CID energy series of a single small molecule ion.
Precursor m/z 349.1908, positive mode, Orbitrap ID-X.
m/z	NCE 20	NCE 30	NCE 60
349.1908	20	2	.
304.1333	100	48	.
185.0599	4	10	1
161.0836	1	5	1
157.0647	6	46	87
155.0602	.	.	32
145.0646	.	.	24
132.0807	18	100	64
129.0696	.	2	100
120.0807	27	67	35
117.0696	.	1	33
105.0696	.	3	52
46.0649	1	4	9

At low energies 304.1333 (C20H18NO2+) dominates the spectrum; 129.0696 (C10H9+) does so at high energies.
ADDUCT	[M+H]+
FORMULA	C22H24N2O2
SMILES	CN(C)C(CNC(=O)COc1ccc2ccccc2c1)c1ccccc1
